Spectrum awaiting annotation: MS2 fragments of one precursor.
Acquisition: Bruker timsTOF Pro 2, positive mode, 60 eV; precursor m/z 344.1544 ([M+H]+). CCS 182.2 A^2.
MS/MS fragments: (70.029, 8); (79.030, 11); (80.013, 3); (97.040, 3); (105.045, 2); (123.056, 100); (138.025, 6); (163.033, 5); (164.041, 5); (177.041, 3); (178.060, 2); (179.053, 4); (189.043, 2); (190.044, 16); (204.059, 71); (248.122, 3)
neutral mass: 343.1467
precursor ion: C17H22N5OS+
fragments: 204.059 C10H10N3S+; 190.044 C9H8N3S+; 164.041 C8H8N2S+; 163.033 C8H7N2S+; 123.056 C6H7N2O+; 80.013 C4H2NO+; 79.030 C4H3N2+
formula: C17H21N5OS
rdbe: 10
groups: aniline nitrogen; thiophene; pyrimidine
smiles: Cc1nc(NCCn2cnccc2=O)c2c(CC(C)C)csc2n1
